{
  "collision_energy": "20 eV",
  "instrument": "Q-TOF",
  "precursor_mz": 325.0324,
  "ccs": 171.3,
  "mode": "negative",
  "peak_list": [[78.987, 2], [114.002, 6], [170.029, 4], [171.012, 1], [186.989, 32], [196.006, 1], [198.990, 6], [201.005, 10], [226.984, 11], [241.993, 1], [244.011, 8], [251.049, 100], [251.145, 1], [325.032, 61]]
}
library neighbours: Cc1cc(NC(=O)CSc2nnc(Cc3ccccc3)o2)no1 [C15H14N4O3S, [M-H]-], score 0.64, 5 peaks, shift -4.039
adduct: [M-H]-
formula: C13H14N2O4S2
precursor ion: C13H13N2O4S2-
name: 2-[(4-methanesulfonylphenyl)sulfanyl]-N-(3-methyl-1,2-oxazol-5-yl)acetamide
smiles: Cc1cc(NC(=O)CSc2ccc(S(C)(=O)=O)cc2)on1
